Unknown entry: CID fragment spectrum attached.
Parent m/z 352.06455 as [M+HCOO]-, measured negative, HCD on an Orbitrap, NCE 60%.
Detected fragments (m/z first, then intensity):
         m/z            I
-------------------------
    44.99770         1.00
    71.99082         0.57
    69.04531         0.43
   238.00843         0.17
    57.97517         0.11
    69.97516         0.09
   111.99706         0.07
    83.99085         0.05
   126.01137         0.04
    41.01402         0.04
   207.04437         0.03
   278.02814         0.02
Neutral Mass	307.0658
Fragments	126.01137 C6H5ClN-; 71.99082 C2H2NS-; 69.97516 C2NS-
Formula	C13H14ClN5S
Rdbe	9
Smiles	CCn1c(CNc2ccc(Cl)cc2)nnc1SCC#N
